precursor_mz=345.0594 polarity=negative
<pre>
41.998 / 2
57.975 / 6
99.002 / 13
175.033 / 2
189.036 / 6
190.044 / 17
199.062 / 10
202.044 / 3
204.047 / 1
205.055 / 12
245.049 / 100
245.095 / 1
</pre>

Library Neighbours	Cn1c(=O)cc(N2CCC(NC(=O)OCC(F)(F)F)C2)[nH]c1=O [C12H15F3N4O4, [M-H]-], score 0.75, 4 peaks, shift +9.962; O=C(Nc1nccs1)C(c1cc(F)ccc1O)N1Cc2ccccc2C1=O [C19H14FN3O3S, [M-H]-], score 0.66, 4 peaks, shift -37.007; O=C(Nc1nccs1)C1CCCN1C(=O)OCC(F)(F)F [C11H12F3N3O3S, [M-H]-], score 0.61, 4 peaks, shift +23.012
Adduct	[M-H]-
Neutral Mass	346.0671
Candidate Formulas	C19H8F2N4O (+0.2 ppm), C13H22Cl2FO3P (-0.3 ppm), C14H14N6OS2 (-1.1 ppm), C12H18Cl2F2N2O3 (+1.2 ppm), C12H23ClO5S2 (-2.5 ppm); 58 CHNOPSFCl formulas within 5 ppm
Formula	C14H14N6OS2
Fragments	245.049 C11H9N4OS-; 190.044 C9H8N3S-; 99.002 C3H3N2S-
Smiles	Cc1ccc(-c2nnc(SCC(=O)Nc3nccs3)n2N)cc1
Instrument	Orbitrap ID-X
Collision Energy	30% (normalized)
